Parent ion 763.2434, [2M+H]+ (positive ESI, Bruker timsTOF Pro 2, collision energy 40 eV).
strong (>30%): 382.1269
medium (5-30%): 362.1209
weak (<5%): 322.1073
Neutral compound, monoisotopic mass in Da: 381.1188. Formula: C19H18F3NO4.
